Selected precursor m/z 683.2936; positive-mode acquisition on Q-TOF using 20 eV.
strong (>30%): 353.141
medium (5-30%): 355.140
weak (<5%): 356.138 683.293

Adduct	[2M+Na]+
Formula	C17H22N4OS
